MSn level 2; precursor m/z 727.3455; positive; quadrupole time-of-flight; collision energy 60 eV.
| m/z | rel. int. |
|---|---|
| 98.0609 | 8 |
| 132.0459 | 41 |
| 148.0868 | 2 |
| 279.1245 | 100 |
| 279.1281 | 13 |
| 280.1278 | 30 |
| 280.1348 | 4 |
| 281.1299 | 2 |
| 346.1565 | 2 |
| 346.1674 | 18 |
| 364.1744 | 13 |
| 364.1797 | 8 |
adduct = [2M+H]+
formula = C20H21N5O2
precursor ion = C40H43N10O4+
smiles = c1c(C(=O)Nc2cccc(CN3CCCC3=O)c2)cnc2c1c(C)nn2C
